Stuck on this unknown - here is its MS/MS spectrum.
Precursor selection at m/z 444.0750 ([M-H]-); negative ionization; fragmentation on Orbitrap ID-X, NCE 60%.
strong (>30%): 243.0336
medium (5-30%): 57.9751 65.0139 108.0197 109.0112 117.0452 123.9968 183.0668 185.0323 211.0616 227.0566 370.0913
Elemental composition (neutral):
C20H14F3N5O2S
Resolved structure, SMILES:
O=C(CSc1nc2[nH]ncc2c(=O)n1-c1ccccc1)Nc1cccc(C(F)(F)F)c1
